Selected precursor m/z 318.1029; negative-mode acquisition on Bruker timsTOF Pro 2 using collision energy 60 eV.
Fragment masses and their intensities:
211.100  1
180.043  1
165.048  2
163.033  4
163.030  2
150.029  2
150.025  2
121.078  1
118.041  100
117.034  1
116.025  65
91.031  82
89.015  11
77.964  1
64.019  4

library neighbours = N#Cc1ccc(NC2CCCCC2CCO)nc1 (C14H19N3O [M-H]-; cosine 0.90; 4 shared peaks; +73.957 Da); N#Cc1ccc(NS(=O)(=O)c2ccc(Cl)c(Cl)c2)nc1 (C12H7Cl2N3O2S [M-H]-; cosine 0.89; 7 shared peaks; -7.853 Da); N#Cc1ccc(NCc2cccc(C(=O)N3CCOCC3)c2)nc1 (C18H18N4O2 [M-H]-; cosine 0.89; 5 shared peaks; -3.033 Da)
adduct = [M-H]-
formula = C14H17N5O2S
smiles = CCc1nn(C)c(CC)c1S(=O)(=O)Nc1cc(C#N)ccn1
name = N-(4-cyanopyridin-2-yl)-3,5-diethyl-1-methyl-1H-pyrazole-4-sulfonamide
